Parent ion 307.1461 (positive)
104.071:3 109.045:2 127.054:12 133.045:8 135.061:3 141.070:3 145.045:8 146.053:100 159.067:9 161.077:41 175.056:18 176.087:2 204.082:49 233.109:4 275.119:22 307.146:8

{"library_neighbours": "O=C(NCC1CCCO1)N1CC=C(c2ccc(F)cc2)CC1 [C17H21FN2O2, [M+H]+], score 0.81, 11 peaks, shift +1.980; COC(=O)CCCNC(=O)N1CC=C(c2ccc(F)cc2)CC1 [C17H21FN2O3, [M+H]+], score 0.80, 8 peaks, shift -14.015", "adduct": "[M+H]+", "candidate_formulas": "C17H23O3P (+1.1 ppm), C7H21F2N6O3P (+2.4 ppm), C16H19FN2O3 (+2.8 ppm), C11H19F5N2O2 (+7.0 ppm), C14H19ClN6 (+9.3 ppm); 34 CHNOPSFCl formulas within 10 ppm", "formula": "C16H19FN2O3", "precursor_ion": "C16H20FN2O3+", "fragments": "275.119 C15H16FN2O2+, 204.082 C12H11FNO+, 175.056 C11H8FO+, 161.077 C11H10F+, 146.053 C10H7F+", "rdbe": "8", "groups": "ester; methoxy; urea; benzene ring; aryl fluoride", "name": "methyl 3-{[4-(4-fluorophenyl)-1,2,3,6-tetrahydropyridine-1-carbonyl]amino}propanoate", "smiles": "COC(=O)CCNC(=O)N1CC=C(c2ccc(F)cc2)CC1", "instrument": "Bruker timsTOF Pro 2", "collision_energy": "20/40/60 eV combined", "ccs": "174.6"}
